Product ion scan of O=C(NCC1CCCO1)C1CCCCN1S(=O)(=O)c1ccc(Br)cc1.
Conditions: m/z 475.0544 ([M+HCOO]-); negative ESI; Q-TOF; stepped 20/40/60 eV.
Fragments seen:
78.919:10[Br-] 218.912:98[C6H4BrO2S-] 367.090:7 429.048:100[C17H22BrN2O4S-]
CCS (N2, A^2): 195.7
